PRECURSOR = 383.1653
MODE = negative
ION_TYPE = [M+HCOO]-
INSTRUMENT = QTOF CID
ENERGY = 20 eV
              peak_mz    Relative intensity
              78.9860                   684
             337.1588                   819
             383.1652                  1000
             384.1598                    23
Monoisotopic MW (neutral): 338.1664. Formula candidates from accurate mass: C15H20F2N6O (+1.3 ppm), C17H26N2O3S (+2.0 ppm), C15H31O4PS (-2.9 ppm), C20H22F4 (+3.9 ppm), C15H25F3N2OS (+9.3 ppm); 44 CHNOPSFCl formulas within 10 ppm. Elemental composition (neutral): C17H26N2O3S. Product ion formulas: 337.1588 C17H25N2O3S-; 78.9860 CH3O2S-. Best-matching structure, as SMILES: C(CCS(C)(=O)=O)NC(=O)NC1CCCC1Cc1ccccc1. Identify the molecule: 1-(2-benzylcyclopentyl)-3-(3-methanesulfonylpropyl)urea.
